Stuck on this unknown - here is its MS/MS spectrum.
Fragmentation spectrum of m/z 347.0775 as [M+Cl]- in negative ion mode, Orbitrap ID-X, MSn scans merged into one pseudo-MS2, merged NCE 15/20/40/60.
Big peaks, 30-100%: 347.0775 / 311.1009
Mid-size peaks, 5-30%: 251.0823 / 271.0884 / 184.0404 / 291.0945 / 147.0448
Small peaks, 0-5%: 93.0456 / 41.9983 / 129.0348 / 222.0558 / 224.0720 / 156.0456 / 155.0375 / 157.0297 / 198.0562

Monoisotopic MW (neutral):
312.1086
Neutral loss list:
ClH (hydrogen chloride) to 311.1009
Determine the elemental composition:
C15H15F3N2O2
What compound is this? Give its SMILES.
N#CCCCNC(=O)C1Cc2ccccc2OC1C(F)(F)F
What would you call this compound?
rac-(2R,3R)-N-(3-cyanopropyl)-2-(trifluoromethyl)-3,4-dihydro-2H-1-benzopyran-3-carboxamide
